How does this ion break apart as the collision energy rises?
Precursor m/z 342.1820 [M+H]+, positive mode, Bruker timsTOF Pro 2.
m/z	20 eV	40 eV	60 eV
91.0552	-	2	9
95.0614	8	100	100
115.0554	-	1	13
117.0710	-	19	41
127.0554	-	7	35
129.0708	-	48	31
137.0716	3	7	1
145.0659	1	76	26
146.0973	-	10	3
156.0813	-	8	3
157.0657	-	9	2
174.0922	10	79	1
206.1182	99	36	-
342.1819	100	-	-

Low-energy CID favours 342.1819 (C19H24N3O3+), whereas high-energy CID favours 95.0614 (C5H7N2+).
{"fragments": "206.1182 C12H16NO2+; 174.0922 C11H12NO+; 146.0973 C10H12N+; 145.0659 C10H9O+; 129.0708 C10H9+; 127.0554 C10H7+; 117.0710 C9H9+; 115.0554 C9H7+", "formula": "C19H23N3O3", "smiles": "COC(=O)C1CN(C(=O)CCc2cnn(C)c2)CC1c1ccccc1"}
